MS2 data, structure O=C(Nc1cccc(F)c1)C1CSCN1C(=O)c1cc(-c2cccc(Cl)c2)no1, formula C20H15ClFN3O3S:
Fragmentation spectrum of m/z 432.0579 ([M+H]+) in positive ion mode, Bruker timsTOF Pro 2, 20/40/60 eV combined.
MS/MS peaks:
86.0045 (4), 86.0072 (6), 110.9993 (13), 150.0095 (6), 150.0137 (6), 178.0055 (77), 180.0090 (4), 206.0017 (43), 207.9924 (10), 293.0150 (100), 295.0023 (6), 295.0077 (19)
